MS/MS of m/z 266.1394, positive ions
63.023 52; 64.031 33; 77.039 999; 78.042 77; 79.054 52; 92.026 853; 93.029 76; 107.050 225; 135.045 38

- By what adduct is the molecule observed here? [M+H]+
- What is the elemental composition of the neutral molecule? C14H19NO4
- Which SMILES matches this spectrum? CCOC(=O)C(C)N(C)C(=O)c1cccc(OC)c1
- Instrument: Bruker timsTOF Pro 2
- Energy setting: 60 eV
- CCS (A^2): 160.2
